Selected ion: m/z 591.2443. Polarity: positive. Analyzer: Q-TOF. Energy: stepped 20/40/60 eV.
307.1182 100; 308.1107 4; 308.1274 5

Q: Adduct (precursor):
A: [2M+Na]+
Q: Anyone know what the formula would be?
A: C15H16N4O2
Q: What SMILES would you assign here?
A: c12ccccc1[nH]c(C(=O)N1CCN(C3CC3)C(=O)C1)n2
